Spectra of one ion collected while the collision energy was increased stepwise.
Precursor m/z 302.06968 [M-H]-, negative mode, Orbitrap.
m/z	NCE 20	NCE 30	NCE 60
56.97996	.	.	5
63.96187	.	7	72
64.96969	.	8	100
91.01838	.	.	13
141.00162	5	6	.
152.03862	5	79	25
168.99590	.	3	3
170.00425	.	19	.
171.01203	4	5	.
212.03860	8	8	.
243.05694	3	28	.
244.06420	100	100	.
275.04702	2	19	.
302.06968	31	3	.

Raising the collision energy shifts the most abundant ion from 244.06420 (C10H14NO4S-) to 64.96969 (HO2S-).
Q: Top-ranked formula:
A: C12H17NO6S
Q: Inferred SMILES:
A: COCCN(C)S(=O)(=O)c1ccc(C(=O)O)cc1OC
